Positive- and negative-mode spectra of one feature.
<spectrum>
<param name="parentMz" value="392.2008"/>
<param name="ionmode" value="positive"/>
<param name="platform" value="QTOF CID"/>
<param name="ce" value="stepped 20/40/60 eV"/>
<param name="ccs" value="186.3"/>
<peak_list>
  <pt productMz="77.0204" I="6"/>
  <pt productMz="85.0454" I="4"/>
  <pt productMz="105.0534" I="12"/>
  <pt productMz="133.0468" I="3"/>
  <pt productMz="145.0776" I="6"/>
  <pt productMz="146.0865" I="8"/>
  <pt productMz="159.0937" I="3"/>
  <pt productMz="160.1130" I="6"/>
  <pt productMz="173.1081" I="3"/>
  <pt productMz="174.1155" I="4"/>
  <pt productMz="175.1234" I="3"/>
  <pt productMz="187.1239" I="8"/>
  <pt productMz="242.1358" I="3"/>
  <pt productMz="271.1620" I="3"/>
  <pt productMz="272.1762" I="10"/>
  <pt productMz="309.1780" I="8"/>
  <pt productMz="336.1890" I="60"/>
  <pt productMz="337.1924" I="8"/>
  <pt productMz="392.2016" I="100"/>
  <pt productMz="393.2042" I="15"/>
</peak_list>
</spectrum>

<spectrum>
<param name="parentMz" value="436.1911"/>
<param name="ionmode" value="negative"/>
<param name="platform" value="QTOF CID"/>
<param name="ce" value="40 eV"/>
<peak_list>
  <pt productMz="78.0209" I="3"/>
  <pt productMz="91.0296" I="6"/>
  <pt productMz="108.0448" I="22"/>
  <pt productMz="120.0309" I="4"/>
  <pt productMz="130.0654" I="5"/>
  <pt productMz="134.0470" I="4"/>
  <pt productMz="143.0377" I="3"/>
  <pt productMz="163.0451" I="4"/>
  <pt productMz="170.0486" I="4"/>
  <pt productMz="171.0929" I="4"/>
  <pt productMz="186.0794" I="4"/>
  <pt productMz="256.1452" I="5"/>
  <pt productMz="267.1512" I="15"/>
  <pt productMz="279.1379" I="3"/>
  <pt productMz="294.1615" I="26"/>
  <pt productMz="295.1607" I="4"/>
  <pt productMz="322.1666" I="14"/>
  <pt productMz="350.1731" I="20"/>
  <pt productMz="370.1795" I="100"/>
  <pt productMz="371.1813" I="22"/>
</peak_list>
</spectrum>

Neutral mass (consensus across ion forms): 391.1935 from 392.2008 as [M+H]+, 391.1929 from 436.1911 as [M+HCOO]-
{"formula": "C18H23F2N7O", "fragments": "from the [M+HCOO]- precursor, 370.1795 C18H21FN7O-, 350.1731 C18H20N7O-, 134.0470 C5H4N5-, 130.0654 C9H8N-, 108.0448 C6H6NO-", "smiles": "C1C(F)(F)CC1(C)C(=O)NCC12CCCC1CN(c1ccc3nnnn3n1)C2"}
